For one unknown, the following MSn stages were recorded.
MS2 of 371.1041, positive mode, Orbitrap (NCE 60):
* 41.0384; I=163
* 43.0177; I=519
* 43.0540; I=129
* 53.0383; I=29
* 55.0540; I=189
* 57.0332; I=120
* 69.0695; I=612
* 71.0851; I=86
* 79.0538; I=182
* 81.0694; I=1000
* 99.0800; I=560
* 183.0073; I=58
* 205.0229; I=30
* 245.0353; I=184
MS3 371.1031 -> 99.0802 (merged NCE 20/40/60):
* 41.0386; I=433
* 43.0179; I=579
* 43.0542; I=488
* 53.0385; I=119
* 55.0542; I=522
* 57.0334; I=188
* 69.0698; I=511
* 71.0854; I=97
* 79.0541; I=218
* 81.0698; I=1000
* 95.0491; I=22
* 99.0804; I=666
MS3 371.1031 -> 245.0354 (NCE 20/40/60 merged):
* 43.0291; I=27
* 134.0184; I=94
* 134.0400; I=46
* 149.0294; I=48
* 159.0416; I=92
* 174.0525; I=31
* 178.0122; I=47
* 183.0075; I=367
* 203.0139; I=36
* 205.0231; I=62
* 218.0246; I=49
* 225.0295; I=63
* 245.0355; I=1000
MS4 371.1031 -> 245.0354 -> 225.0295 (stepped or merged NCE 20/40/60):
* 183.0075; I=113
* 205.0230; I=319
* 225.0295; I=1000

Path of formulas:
C17H18F3N2O2S+ -(C11H7F3N2OS)-> C6H11O+
C17H18F3N2O2S+ -(C7H10O2)-> C10H8F3N2S+ -(FH)-> C10H7F2N2S+
1. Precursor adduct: [M+H]+
2. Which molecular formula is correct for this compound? C17H17F3N2O2S
3. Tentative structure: CC1(C(=O)Nc2nc(-c3cccc(C(F)(F)F)c3)cs2)CCOCC1
